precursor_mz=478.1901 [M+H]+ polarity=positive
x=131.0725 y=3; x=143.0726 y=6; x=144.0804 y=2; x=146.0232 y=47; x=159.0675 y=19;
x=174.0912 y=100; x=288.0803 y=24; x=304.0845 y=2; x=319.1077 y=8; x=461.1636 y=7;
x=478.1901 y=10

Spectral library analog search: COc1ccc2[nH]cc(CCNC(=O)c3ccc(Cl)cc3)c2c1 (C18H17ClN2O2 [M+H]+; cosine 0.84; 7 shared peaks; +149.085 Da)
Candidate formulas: C16H30ClF6N3O4 (-0.2 ppm), C20H34Cl2N5O2P (+0.2 ppm), C24H29ClFN3O4 (-0.5 ppm), C25H27N5O3S (-1.3 ppm), C20H30F3N5OS2 (-3.3 ppm); 118 CHNOPSFCl formulas within 5 ppm
Deduce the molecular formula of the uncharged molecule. C25H27N5O3S
Precursor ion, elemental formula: C25H28N5O3S+
Which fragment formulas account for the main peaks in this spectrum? 288.0803 C14H14N3O2S+; 174.0912 C11H12NO+; 146.0232 C8H4NO2+
Any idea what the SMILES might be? COc1ccc2[nH]cc(CCNC(=O)c3cccc(NC(=O)c4nnc(CC(C)C)s4)c3)c2c1
Substance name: N-(3-{[2-(5-METHOXY-1H-INDOL-3-YL)ETHYL]CARBAMOYL}PHENYL)-5-(2-METHYLPROPYL)-1,3,4-THIADIAZOLE-2-CARBOXAMIDE
MS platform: Orbitrap ID-X
CE: merged NCE 20/30/60
